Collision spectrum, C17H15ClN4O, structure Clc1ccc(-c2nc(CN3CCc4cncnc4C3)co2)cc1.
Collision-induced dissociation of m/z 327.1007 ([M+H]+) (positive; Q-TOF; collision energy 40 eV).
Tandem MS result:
101.039 3
102.047 8
120.057 3
134.072 13
135.080 32
137.016 100
138.995 3
164.027 18
192.022 4
194.037 3
Collision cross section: 181.1
